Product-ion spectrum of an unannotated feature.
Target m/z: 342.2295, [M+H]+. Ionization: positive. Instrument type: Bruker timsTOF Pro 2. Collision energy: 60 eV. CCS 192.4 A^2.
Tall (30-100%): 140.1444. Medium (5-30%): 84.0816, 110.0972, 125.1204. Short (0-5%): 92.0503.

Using [M+H]+, the arithmetic 342.2295 - 1.0073 gives 341.2222 Da for M.
Searched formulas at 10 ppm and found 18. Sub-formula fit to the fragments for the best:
C16H28FN5O2 -1.4 ppm, 100%
C19H27N5O +1.9 ppm, 100%
C17H32N3O2P -2.9 ppm, 100%
C19H35NS2 +3.3 ppm, 100%
C18H31NO5 +5.9 ppm, 100%
Same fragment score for C19H27N5O and C19H35NS2; reported formula C19H27N5O (error +1.9 ppm, RDBE 9).
Product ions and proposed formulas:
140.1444 C9H18N+, loss of C10H10N4O
125.1204 C8H15N+, loss of C11H13N4O
110.0972 C7H12N+, loss of C12H16N4O
92.0503 C6H6N+, loss of C13H22N4O
84.0816 C5H10N+, loss of C14H18N4O; tetrahydropyridinium (piperidine type)
Give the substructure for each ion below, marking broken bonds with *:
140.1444 *C(C(C)C)N1CCCCC1
92.0503 *Cc1ccccn1
84.0816 *N1CCCCC1
It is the C19H27N5O compound drawn as CC(C)C(C(=O)Nc1cnn(Cc2ccccn2)c1)N1CCCCC1.
